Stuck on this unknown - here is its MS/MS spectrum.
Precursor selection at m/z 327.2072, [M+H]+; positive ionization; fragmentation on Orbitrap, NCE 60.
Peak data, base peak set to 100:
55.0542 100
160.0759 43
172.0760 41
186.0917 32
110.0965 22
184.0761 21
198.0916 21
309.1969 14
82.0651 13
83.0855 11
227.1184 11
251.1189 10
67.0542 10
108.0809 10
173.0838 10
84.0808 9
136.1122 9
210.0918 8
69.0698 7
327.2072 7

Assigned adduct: [M+H]+. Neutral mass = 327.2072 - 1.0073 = 326.1999 Da.
5 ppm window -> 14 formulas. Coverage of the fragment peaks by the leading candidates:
C13H26N8S -0.6 ppm, 48%
C11H28FN6O2P +1.2 ppm, 72%
C20H26N2O2 +1.5 ppm, 98%
C10H24F2N8O2 +2.7 ppm, 82%
C15H27ClN6 +4.1 ppm, 76%
Fragment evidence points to C20H26N2O2; deviation +1.5 ppm, 9 rings plus double bonds.
Interpretation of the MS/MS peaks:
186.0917 C12H12NO+, loss of C8H15NO
172.0760 C11H10NO+, loss of C9H17NO
160.0759 C10H10NO+, loss of C10H17NO
110.0965 C7H12N+, loss of C13H15NO2
55.0542 C4H7+, loss of C16H20N2O2
Substructures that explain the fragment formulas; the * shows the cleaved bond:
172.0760 *C(*)c1ccnc2ccc(OC)cc12
160.0759 *c1ccnc2ccc(OC)cc12
55.0542 *CC(*)CC
Name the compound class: Alkaloids and derivatives > Cinchona alkaloids
From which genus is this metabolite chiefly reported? Cinchona
Conclusion: Hydroquinine, C20H26N2O2, CCC1CN2CCC1CC2C(O)c1ccnc2ccc(OC)cc12.
